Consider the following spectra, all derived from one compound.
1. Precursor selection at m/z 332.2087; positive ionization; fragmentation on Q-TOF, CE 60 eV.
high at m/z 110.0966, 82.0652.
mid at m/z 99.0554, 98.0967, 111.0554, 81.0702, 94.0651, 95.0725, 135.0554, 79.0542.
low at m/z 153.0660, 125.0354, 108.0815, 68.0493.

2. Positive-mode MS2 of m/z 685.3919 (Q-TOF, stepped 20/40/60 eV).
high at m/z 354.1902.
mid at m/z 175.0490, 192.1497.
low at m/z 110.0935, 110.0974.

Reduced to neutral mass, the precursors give 331.2014 from 332.2087 as [M+H]+, 331.2013 from 685.3919 as [2M+Na]+.
Empirical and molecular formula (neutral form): C17H25N5O2. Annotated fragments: from the [M+H]+ precursor, 111.0554 C5H7N2O+; 110.0966 C7H12N+; 99.0554 C4H7N2O+; 98.0967 C6H12N+; 82.0652 C5H8N+. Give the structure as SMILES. Cc1cnn(CC2CCCCN2CCC(=O)Nc2cc(C)on2)c1.
